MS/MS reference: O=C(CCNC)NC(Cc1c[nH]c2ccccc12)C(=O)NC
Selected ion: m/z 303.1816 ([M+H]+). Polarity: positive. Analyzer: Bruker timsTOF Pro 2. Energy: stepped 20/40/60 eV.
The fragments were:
113.071 4
115.055 15
117.057 11
130.065 21
132.081 50
142.066 17
144.081 42
158.084 3
159.092 80
169.076 6
170.060 20
183.092 5
187.087 15
201.103 100
211.087 3
218.129 14
229.098 75
260.140 3
272.140 3
303.182 22
